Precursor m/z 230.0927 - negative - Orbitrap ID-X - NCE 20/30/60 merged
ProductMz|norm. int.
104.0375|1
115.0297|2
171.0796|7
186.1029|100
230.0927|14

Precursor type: [M-H]-. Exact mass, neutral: 231.1008. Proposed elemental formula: C12H13N3O2. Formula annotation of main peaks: 186.1029 C11H12N3-; 171.0796 C10H9N3-. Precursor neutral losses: CO2 (carbon dioxide) to 186.1029. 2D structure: O=C(O)c1cc(C2CC2)nc2c1c(C)nn2C. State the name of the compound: 6-cyclopropyl-1,3-dimethyl-1H-pyrazolo[3,4-b]pyridine-4-carboxylic acid.
